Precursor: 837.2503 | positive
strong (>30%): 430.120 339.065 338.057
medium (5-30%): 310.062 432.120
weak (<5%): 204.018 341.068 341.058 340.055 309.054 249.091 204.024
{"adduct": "[2M+Na]+", "formula": "C22H21N3O3S", "fragments": "310.062 C14H13N3NaO2S+", "rdbe": "14", "name": "N-{[4-(benzyloxy)-3-methoxyphenyl]methyl}-2-{imidazo[2,1-b][1,3]thiazol-6-yl}acetamide", "smiles": "COc1cc(CNC(=O)Cc2cn3ccsc3n2)ccc1OCc1ccccc1", "instrument": "Bruker timsTOF Pro 2", "collision_energy": "60 eV", "ccs": "277.6"}
